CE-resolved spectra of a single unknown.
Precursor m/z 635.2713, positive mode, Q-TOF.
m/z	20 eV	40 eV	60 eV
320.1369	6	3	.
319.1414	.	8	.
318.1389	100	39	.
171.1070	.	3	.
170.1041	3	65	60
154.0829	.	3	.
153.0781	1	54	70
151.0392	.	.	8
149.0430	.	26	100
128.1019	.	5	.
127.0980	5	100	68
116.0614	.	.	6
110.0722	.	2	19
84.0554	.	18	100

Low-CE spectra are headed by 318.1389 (C15H20N5OS+); high-CE spectra are headed by 149.0430 (C9H9S+).
1. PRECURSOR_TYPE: [2M+H]+
2. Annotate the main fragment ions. 318.1389 C15H20N5OS+; 170.1041 C6H12N5O+; 153.0781 C6H9N4O+; 149.0430 C9H9S+; 127.0980 C5H11N4+; 110.0722 C5H8N3+; 84.0554 C3H6N3+
3. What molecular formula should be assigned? C15H19N5OS
4. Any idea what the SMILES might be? CC(NC(=O)NC1CCSc2ccccc21)c1nncn1C
